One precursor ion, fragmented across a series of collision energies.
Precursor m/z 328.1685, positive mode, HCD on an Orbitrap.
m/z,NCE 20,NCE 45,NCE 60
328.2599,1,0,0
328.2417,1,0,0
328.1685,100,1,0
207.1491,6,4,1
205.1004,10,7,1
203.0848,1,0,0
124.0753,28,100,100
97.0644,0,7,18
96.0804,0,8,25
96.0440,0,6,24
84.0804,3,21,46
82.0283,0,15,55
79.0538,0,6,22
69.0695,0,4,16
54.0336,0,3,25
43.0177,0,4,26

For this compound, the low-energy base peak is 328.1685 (C15H26N3O3S+) and the high-energy base peak is 124.0753 (C7H10NO+).
Determine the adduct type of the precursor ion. [M+H]+. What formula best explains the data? C15H25N3O3S. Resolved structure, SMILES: CC(C)c1ocnc1CN1CCCC(NS(=O)(=O)C2CC2)C1.
